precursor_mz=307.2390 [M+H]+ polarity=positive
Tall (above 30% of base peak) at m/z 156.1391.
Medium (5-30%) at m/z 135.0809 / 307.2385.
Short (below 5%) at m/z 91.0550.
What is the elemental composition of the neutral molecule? C18H30N2O2
Inferred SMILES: CCOc1ccccc1CNCC1CCN(CC(C)O)CC1
MS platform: Bruker timsTOF Pro 2
Energy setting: 20 eV
